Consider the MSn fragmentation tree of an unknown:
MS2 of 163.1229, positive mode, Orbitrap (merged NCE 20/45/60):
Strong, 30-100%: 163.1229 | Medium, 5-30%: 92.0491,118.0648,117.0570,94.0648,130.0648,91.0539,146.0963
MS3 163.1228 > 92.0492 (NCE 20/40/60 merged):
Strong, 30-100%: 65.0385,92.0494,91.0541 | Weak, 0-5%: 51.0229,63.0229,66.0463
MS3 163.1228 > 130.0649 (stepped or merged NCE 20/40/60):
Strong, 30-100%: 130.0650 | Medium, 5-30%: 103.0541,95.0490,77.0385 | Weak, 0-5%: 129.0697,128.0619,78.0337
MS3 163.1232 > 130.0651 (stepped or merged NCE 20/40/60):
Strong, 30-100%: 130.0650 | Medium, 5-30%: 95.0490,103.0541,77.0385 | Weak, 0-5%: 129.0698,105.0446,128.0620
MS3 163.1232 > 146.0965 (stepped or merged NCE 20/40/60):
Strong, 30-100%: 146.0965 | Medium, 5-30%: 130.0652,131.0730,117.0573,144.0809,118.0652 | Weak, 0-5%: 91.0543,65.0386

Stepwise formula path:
C10H15N2+ -(C4H9N)-> C6H6N+
C10H15N2+ -(CH7N)-> C9H8N+
C10H15N2+ -(CH7N)-> C9H8N+
C10H15N2+ -(H3N)-> C10H12N+
{"adduct": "[M+H]+", "formula": "C10H14N2", "class": "Alkaloids and derivatives", "smiles": "C1CCCC(c2cccnc2)N1"}
